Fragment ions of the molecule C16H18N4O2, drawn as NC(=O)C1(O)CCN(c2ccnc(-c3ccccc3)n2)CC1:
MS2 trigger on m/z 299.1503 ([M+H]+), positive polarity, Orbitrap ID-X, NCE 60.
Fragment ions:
[[55.018, 24] [C3H3O+]; [109.076, 29] [C6H9N2+]; [124.076, 37]; [151.087, 76]; [155.060, 104] [C10H7N2+]; [172.087, 129] [C10H10N3+]; [184.087, 1000] [C11H10N3+]; [254.129, 852] [C15H16N3O+]]
